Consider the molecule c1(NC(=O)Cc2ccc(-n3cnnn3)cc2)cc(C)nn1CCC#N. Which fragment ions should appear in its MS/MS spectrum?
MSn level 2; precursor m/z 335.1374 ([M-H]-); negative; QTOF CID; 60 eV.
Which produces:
S (above 30% of base peak): 130.054; 129.046; 96.057 [C4H6N3-]
M (5-30%): 157.041; 156.033; 131.061; 128.038; 122.036 [C5H4N3O-]; 102.035 [C7H4N-]
W (below 5%): 120.020 [C5H2N3O-]; 117.045 [C7H5N2-]; 104.051 [C7H6N-]
